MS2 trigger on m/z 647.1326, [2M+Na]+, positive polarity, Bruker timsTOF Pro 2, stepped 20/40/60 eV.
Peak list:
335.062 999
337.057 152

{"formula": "C12H16N4O2S2", "precursor_ion": "C24H32N8NaO4S4+"}
